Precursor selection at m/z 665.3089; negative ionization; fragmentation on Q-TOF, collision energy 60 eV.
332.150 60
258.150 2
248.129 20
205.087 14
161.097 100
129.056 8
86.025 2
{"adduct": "[2M-H]-", "neutral_mass": "333.1576", "formula": "C18H23NO5", "fragments": "332.150 C18H22NO5-; 248.129 C14H18NO3-; 205.087 C12H13O3-; 161.097 C11H13O-; 129.056 C6H9O3-", "groups": "carboxylic acid, amide, benzene ring, morpholine", "smiles": "O=C(O)CC1CN(C(=O)C2(c3ccccc3)CCOCC2)CCO1"}
